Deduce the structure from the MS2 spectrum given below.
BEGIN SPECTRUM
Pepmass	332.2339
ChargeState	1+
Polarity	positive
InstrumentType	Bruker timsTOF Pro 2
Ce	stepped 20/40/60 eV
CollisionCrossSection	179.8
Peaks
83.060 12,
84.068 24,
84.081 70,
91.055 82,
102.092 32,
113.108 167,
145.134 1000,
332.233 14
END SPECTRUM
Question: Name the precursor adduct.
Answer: [M+H]+
Question: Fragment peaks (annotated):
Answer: 145.134 C7H17N2O+; 113.108 C6H13N2+; 102.092 C5H12NO+; 91.055 C7H7+; 84.081 C5H10N+
Question: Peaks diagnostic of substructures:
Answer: 91.055 = benzyl/tropylium
Question: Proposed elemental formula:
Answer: C19H29N3O2
Question: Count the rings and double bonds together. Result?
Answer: 7
Question: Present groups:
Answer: methoxy, tertiary amine, urea, benzene ring, piperazine
Question: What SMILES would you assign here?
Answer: COCCN1CCN(C(=O)NC(Cc2ccccc2)C2CC2)CC1
